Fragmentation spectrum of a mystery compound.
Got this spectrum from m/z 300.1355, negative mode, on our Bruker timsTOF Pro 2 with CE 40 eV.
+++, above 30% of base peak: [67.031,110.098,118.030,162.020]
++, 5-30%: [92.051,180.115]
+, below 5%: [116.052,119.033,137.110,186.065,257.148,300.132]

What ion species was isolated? [M-H]-. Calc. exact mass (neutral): 301.1426. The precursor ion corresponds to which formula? C16H18N3O3-. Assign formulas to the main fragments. 162.020 C8H4NO3-, 118.030 C7H4NO-, 67.031 C3H3N2-. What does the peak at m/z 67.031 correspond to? C3H3N2-. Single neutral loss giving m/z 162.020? C8H14N2. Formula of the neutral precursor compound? C16H19N3O3. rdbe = 9. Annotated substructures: carboxylic acid; amide; benzene ring; pyrazole. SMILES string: CCC(CC)n1nccc1C(=O)Nc1cccc(C(=O)O)c1. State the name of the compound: 3-[1-(pentan-3-yl)-1H-pyrazole-5-amido]benzoic acid.
